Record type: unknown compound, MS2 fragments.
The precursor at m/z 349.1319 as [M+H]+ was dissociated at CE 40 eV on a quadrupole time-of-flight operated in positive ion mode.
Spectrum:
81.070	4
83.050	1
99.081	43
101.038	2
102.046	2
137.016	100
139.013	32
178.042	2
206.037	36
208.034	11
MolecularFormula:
C18H21ClN2O3
Molecular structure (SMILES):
Cc1nc(CNC(=O)C2CCCOC2C)oc1-c1ccc(Cl)cc1
